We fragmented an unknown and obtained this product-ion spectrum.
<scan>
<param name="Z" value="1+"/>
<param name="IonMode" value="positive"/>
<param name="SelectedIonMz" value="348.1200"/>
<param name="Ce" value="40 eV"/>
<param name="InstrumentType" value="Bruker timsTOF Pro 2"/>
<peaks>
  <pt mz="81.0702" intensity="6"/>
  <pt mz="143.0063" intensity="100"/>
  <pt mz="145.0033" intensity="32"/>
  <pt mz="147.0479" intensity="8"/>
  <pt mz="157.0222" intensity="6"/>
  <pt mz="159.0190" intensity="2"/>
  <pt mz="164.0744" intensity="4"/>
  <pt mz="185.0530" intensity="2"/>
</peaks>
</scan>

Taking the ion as [M+H]+, the neutral mass is 348.1200 - 1.0073 = 347.1127 Da.
75 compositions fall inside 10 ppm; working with C16H23ClFNO2S (+1.5 ppm; RDBE 5).
Fragment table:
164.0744 C6H14NO2S+, loss of C10H10ClF
157.0222 C8H7ClF+, loss of C8H17NO2S
147.0479 C6H11O2S+, loss of C10H13ClFN
143.0063 C7H5ClF+, loss of C9H19NO2S
81.0702 C6H9+, loss of C10H15ClFNO2S
Substructure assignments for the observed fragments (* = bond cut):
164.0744 *NCC1CCS(=O)(=O)CC1
147.0479 *CC1CCS(=O)(=O)CC1
143.0063 *C(*)c1ccc(Cl)cc1F
In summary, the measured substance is CC(C)C(NCC1CCS(=O)(=O)CC1)c1ccc(Cl)cc1F, of composition C16H23ClFNO2S.
